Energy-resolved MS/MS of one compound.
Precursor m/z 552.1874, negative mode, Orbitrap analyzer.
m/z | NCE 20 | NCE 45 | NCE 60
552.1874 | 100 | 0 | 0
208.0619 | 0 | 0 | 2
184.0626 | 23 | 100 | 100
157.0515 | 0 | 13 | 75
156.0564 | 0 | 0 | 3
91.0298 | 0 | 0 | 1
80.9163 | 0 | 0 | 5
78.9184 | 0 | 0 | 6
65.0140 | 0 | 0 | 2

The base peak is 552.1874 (C26H22F4N9O-) when the collision energy is low and 184.0626 (C9H6N5-) when it is high.
- Adduct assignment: [M-H]-
- What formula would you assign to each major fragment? 184.0626 C9H6N5-, 157.0515 C8H5N4-
- State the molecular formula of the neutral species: C26H23F4N9O
- Chemical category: Organoheterocyclic compounds > Pyridines and derivatives > Pyridinecarboxylic acids and derivatives
- Assigned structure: N#CCC1(n2cc(-c3ncnc4[nH]ccc34)cn2)CN(C2CCN(C(=O)c3ccnc(C(F)(F)F)c3F)CC2)C1
- What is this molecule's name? Itacitinib
